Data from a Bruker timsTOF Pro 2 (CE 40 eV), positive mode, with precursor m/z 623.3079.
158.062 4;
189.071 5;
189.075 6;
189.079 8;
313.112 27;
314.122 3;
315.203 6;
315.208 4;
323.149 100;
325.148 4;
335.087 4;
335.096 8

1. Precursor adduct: [2M+Na]+
2. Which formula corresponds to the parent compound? C16H20N4O2
3. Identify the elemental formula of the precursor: C32H40N8NaO4+
4. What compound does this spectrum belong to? 2-methoxy-3-[3-(5-methyl-1H-pyrazol-3-yl)piperidine-1-carbonyl]pyridine
5. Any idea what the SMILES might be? COc1ncccc1C(=O)N1CCCC(c2cc(C)[nH]n2)C1
